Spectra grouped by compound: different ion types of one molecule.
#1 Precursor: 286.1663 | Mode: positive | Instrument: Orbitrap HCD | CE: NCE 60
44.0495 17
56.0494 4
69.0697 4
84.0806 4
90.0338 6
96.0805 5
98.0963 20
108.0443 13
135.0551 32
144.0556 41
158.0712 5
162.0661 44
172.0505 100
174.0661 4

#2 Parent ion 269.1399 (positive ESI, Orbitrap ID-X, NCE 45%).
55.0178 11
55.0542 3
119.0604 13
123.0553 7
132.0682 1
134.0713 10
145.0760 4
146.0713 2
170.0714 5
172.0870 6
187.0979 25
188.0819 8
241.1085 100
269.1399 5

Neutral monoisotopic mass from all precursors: 268.1325 from 286.1663 as [M+NH4]+; 268.1326 from 269.1399 as [M+H]+.
1. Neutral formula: C15H16N4O
2. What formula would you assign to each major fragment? from the [M+H]+ precursor, 241.1085 C13H13N4O+, 187.0979 C10H11N4+, 145.0760 C9H9N2+, 123.0553 C6H7N2O+, 119.0604 C7H7N2+
3. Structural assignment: C1(c2nc(CCn3cnc4ccccc43)no2)CCC1
